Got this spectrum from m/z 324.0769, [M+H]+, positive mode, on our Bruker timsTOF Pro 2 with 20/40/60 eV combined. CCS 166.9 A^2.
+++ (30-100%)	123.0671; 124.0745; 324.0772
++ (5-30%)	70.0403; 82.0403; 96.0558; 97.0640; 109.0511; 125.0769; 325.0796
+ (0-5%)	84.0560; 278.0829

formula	C12H13N5O4S
fragments	123.0671 C5H7N4+; 109.0511 C4H5N4+; 96.0558 C4H6N3+; 82.0403 C3H4N3+; 70.0403 C2H4N3+
smiles	Cc1c([N+](=O)[O-])cccc1S(=O)(=O)N1CCCn2ncnc21
